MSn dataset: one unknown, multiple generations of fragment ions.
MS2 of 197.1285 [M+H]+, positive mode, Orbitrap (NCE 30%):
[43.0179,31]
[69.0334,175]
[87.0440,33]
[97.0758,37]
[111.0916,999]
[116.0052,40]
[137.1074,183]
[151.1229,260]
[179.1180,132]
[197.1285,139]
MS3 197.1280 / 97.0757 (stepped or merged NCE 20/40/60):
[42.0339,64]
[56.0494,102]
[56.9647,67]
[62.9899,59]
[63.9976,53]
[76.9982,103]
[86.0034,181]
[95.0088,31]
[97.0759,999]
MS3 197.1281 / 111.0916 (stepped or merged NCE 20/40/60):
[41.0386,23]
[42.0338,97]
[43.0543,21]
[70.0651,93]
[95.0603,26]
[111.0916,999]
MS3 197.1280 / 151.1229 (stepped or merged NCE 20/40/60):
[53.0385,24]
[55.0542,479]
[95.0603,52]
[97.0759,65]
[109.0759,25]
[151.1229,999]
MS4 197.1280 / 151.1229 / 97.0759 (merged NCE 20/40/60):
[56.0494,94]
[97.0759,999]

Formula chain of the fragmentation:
C10H17N2O2+, minus C5H8O2 gives C5H9N2+
C10H17N2O2+, minus C4H6O2 gives C6H11N2+
C10H17N2O2+, minus CH2O2 gives C9H15N2+, minus C4H6 gives C5H9N2+
Formula	C10H16N2O2
Smiles	Cc1nn(C(C)CC(=O)O)c(C)c1C
